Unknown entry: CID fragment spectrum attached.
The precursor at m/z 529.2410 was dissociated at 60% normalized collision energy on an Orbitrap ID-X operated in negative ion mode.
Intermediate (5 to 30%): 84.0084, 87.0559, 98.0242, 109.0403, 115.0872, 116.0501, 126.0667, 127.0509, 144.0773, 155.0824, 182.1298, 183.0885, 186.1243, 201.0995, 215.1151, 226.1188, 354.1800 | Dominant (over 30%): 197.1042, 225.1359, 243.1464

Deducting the [M+HCOO]- adduct from the precursor gives 529.2410 - 44.9982 = 484.2428 Da.
Exam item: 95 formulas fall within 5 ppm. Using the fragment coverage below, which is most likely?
C19H33ClN10O3 +0.5 ppm, 100%
C18H33N10O4P +0.8 ppm, 100%
C24H32N6O5 -1.3 ppm, 100%
Tied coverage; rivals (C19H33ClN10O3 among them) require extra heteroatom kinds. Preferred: C24H32N6O5, -1.3 ppm, RDBE 12.
Fragment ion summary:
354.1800 C15H24N5O5-, loss of C10H9NO2
116.0501 C8H6N-, loss of C17H27N5O7
Matched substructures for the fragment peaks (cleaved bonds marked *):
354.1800 *C1NC(=O)C(C)NC(=O)C(C(C)C)NC(=O)CNC(=O)C(C)NC1=O
116.0501 *c1c[nH]c2ccccc12
Metabolite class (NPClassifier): Amino acids and Peptides / Oligopeptides
Known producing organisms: Gypsophila vaccaria
Confirmed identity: Segetalin b, C24H32N6O5, c1[nH]c2ccccc2c1CC1NC(=O)C(C)NC(=O)C(C(C)C)NC(=O)CNC(=O)C(C)NC1=O
